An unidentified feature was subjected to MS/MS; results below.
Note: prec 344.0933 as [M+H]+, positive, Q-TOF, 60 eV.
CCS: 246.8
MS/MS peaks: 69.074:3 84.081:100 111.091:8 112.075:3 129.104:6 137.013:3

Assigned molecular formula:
C15H19Cl2N3O2
Please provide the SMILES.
CC1CCNC(=O)C1NC(=O)NCCc1cc(Cl)cc(Cl)c1
Proper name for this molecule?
1-[2-(3,5-dichlorophenyl)ethyl]-3-(4-methyl-2-oxopiperidin-3-yl)urea
